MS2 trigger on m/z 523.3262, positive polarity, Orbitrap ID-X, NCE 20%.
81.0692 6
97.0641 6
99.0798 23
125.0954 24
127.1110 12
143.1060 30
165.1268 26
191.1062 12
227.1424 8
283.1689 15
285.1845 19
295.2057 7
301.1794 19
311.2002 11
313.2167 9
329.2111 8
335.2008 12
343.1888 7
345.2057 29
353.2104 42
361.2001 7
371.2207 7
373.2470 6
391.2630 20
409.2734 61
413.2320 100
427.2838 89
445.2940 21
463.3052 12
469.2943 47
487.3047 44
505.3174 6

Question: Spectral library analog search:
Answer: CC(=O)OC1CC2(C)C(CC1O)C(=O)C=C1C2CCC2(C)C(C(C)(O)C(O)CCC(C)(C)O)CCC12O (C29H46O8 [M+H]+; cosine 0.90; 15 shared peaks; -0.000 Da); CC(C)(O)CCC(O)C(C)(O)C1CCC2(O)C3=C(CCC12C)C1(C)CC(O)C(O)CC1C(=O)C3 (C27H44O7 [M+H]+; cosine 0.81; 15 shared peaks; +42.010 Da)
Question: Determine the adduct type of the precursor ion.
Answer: [M+H]+
Question: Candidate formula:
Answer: C29H46O8
Question: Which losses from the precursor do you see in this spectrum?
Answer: H4O2 (two waters) to 487.3047
Question: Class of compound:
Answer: Lipids and lipid-like molecules > Steroids and steroid derivatives
Question: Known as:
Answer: 3-O-Acetyl-20-hydroxyecdysone
Question: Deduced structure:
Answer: CC(=O)OC1CC2C(=O)C=C3C(CCC4(C)C(C(C)(O)C(O)CCC(C)(C)O)CCC34O)C2(C)CC1O
